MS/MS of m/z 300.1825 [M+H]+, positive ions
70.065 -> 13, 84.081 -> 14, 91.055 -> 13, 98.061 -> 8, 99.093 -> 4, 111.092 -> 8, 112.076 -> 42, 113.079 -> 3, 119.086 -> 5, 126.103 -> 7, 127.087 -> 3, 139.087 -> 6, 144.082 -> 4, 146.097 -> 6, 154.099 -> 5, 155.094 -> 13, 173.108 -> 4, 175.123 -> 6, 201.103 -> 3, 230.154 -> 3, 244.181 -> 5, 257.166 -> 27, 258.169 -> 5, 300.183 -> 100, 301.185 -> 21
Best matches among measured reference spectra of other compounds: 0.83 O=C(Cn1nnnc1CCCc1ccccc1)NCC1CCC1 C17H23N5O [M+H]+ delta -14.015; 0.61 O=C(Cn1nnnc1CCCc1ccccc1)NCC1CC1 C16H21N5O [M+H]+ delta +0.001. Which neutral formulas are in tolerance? C16H21N5O (+2.0 ppm), C13H27F2NO2S (+7.2 ppm), C13H25N5OS (-9.2 ppm), C9H26N5O4P (+10.0 ppm); 17 CHNOPSFCl formulas within 10 ppm. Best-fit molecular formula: C16H21N5O. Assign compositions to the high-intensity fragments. 112.076 C6H10NO+, 91.055 C7H7+, 84.081 C5H10N+. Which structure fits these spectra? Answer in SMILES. O=C(Cn1nnnc1CCCc1ccccc1)N1CCCC1. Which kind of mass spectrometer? Bruker timsTOF Pro 2. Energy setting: 20 eV. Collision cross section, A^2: 170.8.
